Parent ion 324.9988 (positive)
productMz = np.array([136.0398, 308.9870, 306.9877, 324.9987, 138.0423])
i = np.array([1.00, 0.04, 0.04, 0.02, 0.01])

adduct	[M+H]+
formula	C13H10BrFN2O2
fragments	306.9877 C13H9BrFN2O+, 136.0398 C7H6NO2+
neutral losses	H2O (water) to 306.9877
rdbe	9
groups	amide; benzene ring; pyridine; aryl fluoride; aryl bromide
smiles	Cc1ccc(C(=O)Nc2ccc(F)c(Br)c2)c(=O)[nH]1
instrument	Bruker timsTOF Pro 2
collision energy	20 eV
ccs	163.9
